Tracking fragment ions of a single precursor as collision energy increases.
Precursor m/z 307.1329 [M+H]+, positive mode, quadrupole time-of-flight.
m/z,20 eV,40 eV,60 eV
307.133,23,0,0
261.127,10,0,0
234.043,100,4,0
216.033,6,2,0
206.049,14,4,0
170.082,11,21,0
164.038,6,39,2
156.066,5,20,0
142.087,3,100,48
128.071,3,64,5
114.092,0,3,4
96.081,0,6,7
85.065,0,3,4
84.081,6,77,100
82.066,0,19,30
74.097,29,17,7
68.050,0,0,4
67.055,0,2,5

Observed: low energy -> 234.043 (C8H12NO5S+) base peak; high energy -> 84.081 (C5H10N+) base peak.
1. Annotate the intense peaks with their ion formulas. 234.043 C8H12NO5S+; 206.049 C7H12NO4S+; 170.082 C8H12NO3+; 164.038 C5H10NO3S+; 156.066 C7H10NO3+; 142.087 C7H12NO2+; 128.071 C6H10NO2+; 84.081 C5H10N+
2. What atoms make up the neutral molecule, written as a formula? C12H22N2O5S
3. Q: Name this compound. 1-[2-(diethylsulfamoyl)acetyl]-3-methylpyrrolidine-3-carboxylic acid
4. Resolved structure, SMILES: CCN(CC)S(=O)(=O)CC(=O)N1CCC(C)(C(=O)O)C1
